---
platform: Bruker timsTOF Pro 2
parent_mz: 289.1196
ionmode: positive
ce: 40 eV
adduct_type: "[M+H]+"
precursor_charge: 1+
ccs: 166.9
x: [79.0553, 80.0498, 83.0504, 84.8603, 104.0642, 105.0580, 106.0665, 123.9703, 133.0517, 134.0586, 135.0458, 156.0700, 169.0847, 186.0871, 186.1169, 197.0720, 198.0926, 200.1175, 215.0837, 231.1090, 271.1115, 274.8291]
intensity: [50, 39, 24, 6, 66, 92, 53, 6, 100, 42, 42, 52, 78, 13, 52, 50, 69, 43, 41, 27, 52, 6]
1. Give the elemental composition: C15H16N2O4
2. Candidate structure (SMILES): Cc1ccc(C(=O)O)cc1NC(=O)C1(C#N)CCOCC1
